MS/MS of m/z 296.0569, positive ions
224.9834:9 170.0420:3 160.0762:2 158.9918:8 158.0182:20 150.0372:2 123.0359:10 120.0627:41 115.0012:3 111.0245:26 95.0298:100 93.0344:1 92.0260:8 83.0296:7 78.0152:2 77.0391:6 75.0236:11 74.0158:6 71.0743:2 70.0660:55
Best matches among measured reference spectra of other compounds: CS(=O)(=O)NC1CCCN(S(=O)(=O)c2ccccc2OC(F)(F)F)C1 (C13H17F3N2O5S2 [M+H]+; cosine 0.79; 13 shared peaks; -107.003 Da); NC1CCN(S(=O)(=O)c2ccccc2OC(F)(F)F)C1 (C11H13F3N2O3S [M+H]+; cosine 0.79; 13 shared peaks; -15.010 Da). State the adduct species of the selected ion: [M+H]+. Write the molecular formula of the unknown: C11H12F3NO3S. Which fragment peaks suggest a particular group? 77.0391 = phenyl; 70.0660 = pyrrolinium (proline/pyrrolidine immonium). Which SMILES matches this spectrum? O=S(=O)(c1ccccc1OC(F)(F)F)N1CCCC1. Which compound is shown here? 1-[2-(trifluoromethoxy)benzenesulfonyl]pyrrolidine. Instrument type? Bruker timsTOF Pro 2. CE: 40 eV. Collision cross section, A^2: 150.1.
